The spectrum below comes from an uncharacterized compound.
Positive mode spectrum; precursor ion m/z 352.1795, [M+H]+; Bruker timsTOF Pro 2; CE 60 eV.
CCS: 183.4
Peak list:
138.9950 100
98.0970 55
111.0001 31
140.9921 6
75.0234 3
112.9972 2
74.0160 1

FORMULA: C18H26ClN3O2
SMILES: C(N)C1CCN(C(=O)C(NC(=O)c2ccccc2Cl)C(C)C)CC1
